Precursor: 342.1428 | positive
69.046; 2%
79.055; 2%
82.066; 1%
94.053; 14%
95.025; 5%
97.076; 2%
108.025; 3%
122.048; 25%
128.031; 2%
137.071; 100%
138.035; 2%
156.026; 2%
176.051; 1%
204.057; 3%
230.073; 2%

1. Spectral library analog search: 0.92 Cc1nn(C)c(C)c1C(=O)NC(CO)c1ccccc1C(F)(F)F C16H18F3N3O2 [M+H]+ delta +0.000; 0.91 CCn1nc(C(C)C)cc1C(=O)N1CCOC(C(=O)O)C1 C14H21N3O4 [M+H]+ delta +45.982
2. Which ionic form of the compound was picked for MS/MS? [M+H]+
3. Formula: C16H18F3N3O2
4. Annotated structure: CCn1nc(C(C)C)cc1C(=O)Nc1ccc(F)cc1OC(F)F
5. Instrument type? Bruker timsTOF Pro 2
6. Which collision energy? 60 eV
7. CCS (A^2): 180.1
